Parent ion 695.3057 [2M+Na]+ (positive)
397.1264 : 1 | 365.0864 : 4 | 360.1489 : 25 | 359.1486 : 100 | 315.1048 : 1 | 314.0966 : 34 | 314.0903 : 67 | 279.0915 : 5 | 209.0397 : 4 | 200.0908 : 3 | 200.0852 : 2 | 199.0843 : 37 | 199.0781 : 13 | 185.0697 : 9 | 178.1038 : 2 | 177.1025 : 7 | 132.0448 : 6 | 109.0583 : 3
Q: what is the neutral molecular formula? C19H20N4O2. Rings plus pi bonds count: 12. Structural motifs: amide; aniline nitrogen; benzene ring. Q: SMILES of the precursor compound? Cc1cccc(-c2noc(CNc3ccccc3C(=O)N(C)C)n2)c1. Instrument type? Bruker timsTOF Pro 2. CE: 60 eV. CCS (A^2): 244.7.
